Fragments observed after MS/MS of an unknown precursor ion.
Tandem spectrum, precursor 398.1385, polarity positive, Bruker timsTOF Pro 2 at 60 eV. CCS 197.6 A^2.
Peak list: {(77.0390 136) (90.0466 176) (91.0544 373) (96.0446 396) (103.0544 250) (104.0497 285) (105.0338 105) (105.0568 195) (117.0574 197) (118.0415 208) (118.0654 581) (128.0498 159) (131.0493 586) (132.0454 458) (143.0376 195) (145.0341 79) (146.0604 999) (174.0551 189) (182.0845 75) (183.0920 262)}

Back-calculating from [M+H]+, 398.1385 - 1.0073 yields a neutral mass of 397.1312 Da.
formula_candidates=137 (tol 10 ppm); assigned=C20H20ClN5O2; error=+1.7 ppm; rdbe=13
How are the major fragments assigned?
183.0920 C12H11N2+, loss of C8H10ClN3O2
146.0604 C9H8NO+, loss of C11H13ClN4O
132.0454 C8H6NO+, loss of C12H15ClN4O
131.0493 C9H7O+, loss of C11H14ClN5O
118.0654 C8H8N+, loss of C12H13ClN4O2
117.0574 C8H7N+, loss of C12H14ClN4O2
104.0497 C7H6N+, loss of C13H15ClN4O2
103.0544 C8H7+, loss of C12H14ClN5O2
91.0544 C7H7+, loss of C13H14ClN5O2; benzyl/tropylium
Putative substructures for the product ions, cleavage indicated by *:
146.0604 *CC(=O)NCc1ccc(*)cc1
104.0497 *NCc1ccc(*)cc1
91.0544 *Cc1ccc(*)cc1
The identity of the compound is c1cnccc1NC(=O)c1ccc(CNC(=O)Cn2nc(C)c(Cl)c2C)cc1, formula C20H20ClN5O2.
